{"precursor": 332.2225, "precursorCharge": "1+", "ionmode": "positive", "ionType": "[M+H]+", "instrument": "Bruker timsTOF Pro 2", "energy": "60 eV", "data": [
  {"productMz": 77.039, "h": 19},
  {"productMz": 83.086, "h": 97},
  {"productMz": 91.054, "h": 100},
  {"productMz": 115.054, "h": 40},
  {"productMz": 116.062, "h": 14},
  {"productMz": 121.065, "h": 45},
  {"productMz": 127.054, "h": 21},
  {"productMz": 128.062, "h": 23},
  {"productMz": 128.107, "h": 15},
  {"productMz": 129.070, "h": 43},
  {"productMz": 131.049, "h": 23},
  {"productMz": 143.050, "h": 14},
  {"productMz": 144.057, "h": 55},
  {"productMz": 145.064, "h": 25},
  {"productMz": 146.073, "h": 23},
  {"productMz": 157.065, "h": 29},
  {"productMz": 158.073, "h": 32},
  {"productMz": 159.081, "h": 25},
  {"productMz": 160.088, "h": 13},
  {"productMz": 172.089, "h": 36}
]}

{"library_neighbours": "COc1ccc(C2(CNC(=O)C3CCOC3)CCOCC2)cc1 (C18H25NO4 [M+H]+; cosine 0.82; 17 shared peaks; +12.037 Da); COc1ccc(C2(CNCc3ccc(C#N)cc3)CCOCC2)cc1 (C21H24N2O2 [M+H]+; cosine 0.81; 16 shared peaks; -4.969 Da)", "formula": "C20H29NO3", "fragments": "144.057 C10H8O+; 129.070 C10H9+; 121.065 C8H9O+; 91.054 C7H7+; 83.086 C6H11+", "smiles": "COc1ccccc1C1(CNC(=O)C2CCCCC2)CCOCC1"}
